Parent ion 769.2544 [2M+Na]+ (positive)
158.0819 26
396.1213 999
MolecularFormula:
C16H19N7O2S
Groups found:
sulfonamide, pyridine, imidazole
Identify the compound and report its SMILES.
CC1CCCc2nc(S(=O)(=O)Nc3ncn(Cc4ccncc4)n3)cn21
Identity:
5-methyl-N-{1-[(pyridin-4-yl)methyl]-1H-1,2,4-triazol-3-yl}-5H,6H,7H,8H-imidazo[1,2-a]pyridine-2-sulfonamide
Instrument:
Bruker timsTOF Pro 2
CE:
60 eV
Collision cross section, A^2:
255.6
